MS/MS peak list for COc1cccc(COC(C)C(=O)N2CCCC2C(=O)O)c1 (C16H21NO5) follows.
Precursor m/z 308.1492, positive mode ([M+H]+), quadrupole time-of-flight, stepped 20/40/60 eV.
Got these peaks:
mz <- c(77.038, 78.046, 91.054, 106.041, 121.065)
intensity <- c(0.09, 0.05, 0.23, 0.02, 1.00)
assignment <- c("C6H5+", "C6H6+", "C7H7+", "C7H6O+", "C8H9O+")
CCS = 164.6
